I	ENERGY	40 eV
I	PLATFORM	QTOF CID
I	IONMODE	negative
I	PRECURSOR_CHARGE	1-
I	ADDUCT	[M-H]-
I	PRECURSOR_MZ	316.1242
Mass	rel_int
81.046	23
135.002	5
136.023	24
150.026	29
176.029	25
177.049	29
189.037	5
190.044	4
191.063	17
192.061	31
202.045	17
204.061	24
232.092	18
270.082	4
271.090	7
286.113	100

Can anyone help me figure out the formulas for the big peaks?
286.113 C14H16N5S-, 192.061 C9H10N3S-, 177.049 C9H9N2S-
Which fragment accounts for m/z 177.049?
C9H9N2S-
Neutral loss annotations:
CH2O (formaldehyde) to 286.113
Provide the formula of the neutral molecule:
C15H19N5OS
Ring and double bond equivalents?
9
Which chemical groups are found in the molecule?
alcohol, thiophene, pyrazole, pyrimidine
Give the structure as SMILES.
c1(C(CO)Nc2nc(C)nc3sc(CC)cc23)ccnn1C
